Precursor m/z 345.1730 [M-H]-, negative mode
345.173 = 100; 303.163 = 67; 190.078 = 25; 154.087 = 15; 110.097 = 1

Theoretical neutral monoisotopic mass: 346.1805. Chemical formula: C18H23FN4O2. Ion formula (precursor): C18H22FN4O2-. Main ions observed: 303.163 C16H20FN4O-; 190.078 C10H9FN3-; 154.087 C8H12NO2-. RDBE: 9. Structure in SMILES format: CC(=O)NC(CC(C)C)C(=O)Nc1cc(C)n(-c2cccc(F)c2)n1. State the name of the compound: (2S)-2-acetamido-N-[1-(3-fluorophenyl)-5-methyl-1H-pyrazol-3-yl]-4-methylpentanamide. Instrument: Bruker timsTOF Pro 2. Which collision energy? 20 eV. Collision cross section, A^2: 203.8.
